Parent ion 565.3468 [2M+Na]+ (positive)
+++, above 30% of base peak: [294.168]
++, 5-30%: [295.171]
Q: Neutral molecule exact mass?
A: 271.1784
Q: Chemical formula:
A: C14H25NO4
Q: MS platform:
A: Bruker timsTOF Pro 2
Q: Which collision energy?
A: 60 eV
Q: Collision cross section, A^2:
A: 245.2
